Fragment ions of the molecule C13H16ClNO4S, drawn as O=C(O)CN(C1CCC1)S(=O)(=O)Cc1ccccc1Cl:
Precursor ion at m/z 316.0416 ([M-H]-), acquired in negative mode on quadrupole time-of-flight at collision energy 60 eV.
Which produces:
79.956 / 270,
100.040 / 516,
124.008 / 80,
125.016 / 414,
128.071 / 1000
